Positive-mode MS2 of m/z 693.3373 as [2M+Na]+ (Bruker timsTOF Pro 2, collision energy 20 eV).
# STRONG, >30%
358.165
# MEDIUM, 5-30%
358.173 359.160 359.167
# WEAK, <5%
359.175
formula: C19H21N5O
precursor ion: C38H42N10NaO2+
fragments: 358.165 C19H21N5NaO+
